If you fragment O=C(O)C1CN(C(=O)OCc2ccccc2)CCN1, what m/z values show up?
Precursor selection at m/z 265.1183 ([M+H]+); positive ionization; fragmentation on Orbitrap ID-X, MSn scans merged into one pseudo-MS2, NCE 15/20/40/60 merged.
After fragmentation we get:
* 51.023 -> 4 = C4H3+,
* 63.023 -> 4,
* 65.038 -> 38,
* 91.054 -> 100 = C7H7+,
* 175.123 -> 8 = C11H15N2+,
* 219.113 -> 2 = C12H15N2O2+,
* 221.128 -> 15 = C12H17N2O2+,
* 265.118 -> 5 = C13H17N2O4+
